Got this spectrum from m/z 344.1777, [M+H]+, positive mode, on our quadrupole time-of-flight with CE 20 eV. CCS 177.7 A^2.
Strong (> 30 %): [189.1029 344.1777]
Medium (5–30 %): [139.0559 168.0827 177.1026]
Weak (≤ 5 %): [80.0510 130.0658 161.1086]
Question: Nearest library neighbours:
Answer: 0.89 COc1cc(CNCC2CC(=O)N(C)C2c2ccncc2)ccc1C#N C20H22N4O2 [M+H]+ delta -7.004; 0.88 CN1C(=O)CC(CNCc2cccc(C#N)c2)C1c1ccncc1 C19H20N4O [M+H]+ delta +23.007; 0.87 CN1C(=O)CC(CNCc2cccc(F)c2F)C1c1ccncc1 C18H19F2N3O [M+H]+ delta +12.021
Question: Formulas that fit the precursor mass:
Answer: C19H22FN3O2 (+2.4 ppm), C9H20F3N9O2 (+3.5 ppm), C16H26ClF4N (+4.2 ppm), C14H23ClFN7 (+4.9 ppm), C16H23F6N (-8.9 ppm); 44 CHNOPSFCl formulas within 10 ppm
Question: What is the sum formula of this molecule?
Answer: C19H22FN3O2
Question: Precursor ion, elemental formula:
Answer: C19H23FN3O2+
Question: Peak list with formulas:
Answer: 177.1026 C10H13N2O+, 168.0827 C9H11FNO+, 139.0559 C8H8FO+
Question: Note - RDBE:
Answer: 10
Question: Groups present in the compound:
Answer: lactam, methoxy, secondary amine, benzene ring, pyridine, aryl fluoride
Question: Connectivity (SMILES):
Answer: COc1cccc(CNCC2CC(=O)N(C)C2c2ccncc2)c1F
